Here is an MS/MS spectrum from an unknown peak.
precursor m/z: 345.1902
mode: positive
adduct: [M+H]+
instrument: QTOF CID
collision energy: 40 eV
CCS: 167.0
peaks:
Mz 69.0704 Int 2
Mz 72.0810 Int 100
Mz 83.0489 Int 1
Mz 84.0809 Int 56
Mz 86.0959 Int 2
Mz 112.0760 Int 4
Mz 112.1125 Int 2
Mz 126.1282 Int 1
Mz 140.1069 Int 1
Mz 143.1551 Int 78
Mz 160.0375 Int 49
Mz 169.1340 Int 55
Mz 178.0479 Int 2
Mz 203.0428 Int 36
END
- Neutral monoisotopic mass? 344.1824
- What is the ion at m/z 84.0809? C5H10N+
- What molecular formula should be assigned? C16H23F3N4O
- Determine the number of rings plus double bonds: 6
- Which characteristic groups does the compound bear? tertiary amine, urea, pyridine, pyrrolidine, trifluoromethyl
- Annotation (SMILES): c1(C(F)(F)F)cccc(CNC(=O)N2CCC(CN(C)CC)C2)n1
